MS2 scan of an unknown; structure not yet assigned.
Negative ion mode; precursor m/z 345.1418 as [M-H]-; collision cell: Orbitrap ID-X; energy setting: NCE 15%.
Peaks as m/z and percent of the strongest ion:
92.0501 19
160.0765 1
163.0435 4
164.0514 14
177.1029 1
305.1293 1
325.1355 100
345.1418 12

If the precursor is [M-H]-, then M = 345.1418 + 1.0073 = 346.1491 Da.
Of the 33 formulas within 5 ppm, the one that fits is C19H20F2N2O2 (-0.6 ppm, RDBE 10).
Diagnostic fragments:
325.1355 C19H18FN2O2-, loss of hydrogen fluoride (FH)
164.0514 C9H7FNO-, loss of C10H12FNO
163.0435 C9H6FNO-, loss of C10H13FNO
92.0501 C6H6N-, loss of C13H13F2NO2
Substructures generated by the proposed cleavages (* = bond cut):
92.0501 *Nc1ccccc1
It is 2-(2,6-difluorophenyl)-N-[1-methyl-1-(phenylcarbamoyl)ethyl]propanamide, C19H20F2N2O2; SMILES string CC(C(=O)NC(C)(C)C(=O)Nc1ccccc1)c1c(F)cccc1F.
